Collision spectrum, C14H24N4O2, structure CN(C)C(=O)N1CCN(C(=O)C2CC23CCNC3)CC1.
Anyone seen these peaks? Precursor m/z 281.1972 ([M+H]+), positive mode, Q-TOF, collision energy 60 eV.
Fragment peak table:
70.0657: 492 = C4H8N+
72.0450: 999 = C3H6NO+
77.0393: 431 = C6H5+
80.0502: 236 = C5H6N+
85.0767: 233 = C4H9N2+
94.0650: 217 = C6H8N+
96.0811: 313 = C6H10N+
113.0713: 703 = C5H9N2O+
CCS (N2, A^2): 161.3
